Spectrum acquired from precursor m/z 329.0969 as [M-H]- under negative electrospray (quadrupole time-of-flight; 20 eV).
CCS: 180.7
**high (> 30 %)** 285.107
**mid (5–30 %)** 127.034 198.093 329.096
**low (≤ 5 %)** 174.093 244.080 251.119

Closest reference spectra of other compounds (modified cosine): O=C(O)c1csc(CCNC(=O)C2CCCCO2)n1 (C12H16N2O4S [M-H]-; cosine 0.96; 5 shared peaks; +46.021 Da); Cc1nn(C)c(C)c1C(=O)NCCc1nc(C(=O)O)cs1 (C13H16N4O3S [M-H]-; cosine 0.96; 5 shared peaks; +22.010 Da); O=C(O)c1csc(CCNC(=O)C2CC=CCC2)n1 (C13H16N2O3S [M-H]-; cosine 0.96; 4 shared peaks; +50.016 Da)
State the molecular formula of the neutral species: C17H18N2O3S
Which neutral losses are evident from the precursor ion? CO2 (carbon dioxide) to 285.107
Which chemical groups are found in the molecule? carboxylic acid; amide; benzene ring; thiazole
Candidate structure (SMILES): c1ccc2c(c1)CC(C(=O)NCCc1nc(C(=O)O)cs1)CC2
